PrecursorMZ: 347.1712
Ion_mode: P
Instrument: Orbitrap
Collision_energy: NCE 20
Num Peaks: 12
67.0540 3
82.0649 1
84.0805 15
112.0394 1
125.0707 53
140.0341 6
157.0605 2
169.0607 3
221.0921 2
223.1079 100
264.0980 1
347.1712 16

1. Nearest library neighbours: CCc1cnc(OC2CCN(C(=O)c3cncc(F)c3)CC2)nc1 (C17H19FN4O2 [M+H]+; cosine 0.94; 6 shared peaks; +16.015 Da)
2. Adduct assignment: [M+H]+
3. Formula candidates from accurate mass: C13H27FO9 (0.0 ppm), C15H30ClF2O2P (-0.2 ppm), C17H22N4O4 (-0.5 ppm), C10H22N10O2S (-2.5 ppm), C18H23FN4S (+3.4 ppm); 28 CHNOPSFCl formulas within 5 ppm
4. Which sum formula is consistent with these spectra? C17H22N4O4
5. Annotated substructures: amide; imide; piperidine; pyrimidine
6. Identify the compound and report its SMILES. CCc1cnc(OC2CCN(C(=O)CN3C(=O)CCC3=O)CC2)nc1
